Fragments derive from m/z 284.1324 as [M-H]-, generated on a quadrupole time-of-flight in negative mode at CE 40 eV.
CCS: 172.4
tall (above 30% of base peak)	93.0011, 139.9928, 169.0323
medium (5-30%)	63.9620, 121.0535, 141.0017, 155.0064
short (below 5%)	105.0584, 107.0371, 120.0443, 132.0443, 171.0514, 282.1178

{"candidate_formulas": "C14H23NO3S (-0.7 ppm), C8H24N5O2PS (+3.0 ppm), C7H23N7OS2 (-3.1 ppm), C9H18F3N5O2 (-5.6 ppm); 21 CHNOPSFCl formulas within 10 ppm", "formula": "C14H23NO3S", "fragments": "169.0323 C8H9O2S-; 141.0017 C6H5O2S-; 139.9928 C6H4O2S-; 93.0011 C2H5O2S-; 63.9620 O2S-", "smiles": "CCS(=O)(=O)c1ccc(NCC(O)C(C)(C)C)cc1"}
